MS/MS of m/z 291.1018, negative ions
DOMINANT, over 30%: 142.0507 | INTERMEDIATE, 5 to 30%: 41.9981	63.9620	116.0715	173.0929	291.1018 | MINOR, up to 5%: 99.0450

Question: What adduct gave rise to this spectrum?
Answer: [M-H]-
Question: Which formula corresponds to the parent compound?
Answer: C11H20N2O5S
Question: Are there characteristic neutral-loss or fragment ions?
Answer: 41.9981 = cyanate
Question: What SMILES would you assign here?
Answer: CC(C)C(NC(=O)N(C)C1CCS(=O)(=O)C1)C(=O)O
Question: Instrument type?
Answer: Orbitrap ID-X
Question: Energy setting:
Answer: merged NCE 15/20/60
